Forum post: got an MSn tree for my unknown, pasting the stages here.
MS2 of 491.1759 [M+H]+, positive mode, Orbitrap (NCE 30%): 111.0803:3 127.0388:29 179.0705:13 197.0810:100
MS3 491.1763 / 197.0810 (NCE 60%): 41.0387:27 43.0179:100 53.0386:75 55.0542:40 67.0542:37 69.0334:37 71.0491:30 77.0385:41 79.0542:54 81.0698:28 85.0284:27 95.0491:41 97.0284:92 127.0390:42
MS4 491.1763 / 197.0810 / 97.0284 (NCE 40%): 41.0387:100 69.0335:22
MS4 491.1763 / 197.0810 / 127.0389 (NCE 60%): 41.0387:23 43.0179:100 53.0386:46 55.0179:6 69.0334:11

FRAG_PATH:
C21H31O13+, minus C11H18O9 gives C10H13O4+, minus C5H8O2 gives C5H5O2+
C21H31O13+, minus C11H18O9 gives C10H13O4+, minus C4H6O gives C6H7O3+
FORMULA	C21H30O13
CLASS	Organooxygen compounds / Carbohydrates and carbohydrate conjugates
SMILES	C=CC1C(OC2OC(COC3OCC(O)(CO)C3O)C(O)C(O)C2O)OC=C2C(=O)OCCC21
NAME	6'-O-beta-D-Apiofuranosylsweroside
